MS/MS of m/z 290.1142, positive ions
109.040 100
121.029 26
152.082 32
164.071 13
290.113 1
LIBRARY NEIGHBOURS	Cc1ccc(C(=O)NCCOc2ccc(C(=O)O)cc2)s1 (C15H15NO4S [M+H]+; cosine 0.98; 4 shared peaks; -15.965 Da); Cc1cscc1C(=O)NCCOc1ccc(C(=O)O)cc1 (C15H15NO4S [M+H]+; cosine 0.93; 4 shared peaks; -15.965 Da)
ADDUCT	[M+H]+
FORMULA	C14H15N3O4
GROUPS	carboxylic acid; amide; benzene ring; pyrazole
SMILES	Cn1cc(C(=O)NCCOc2ccc(C(=O)O)cc2)cn1
INSTRUMENT	Bruker timsTOF Pro 2
COLLISION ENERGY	20 eV
CCS	172.1
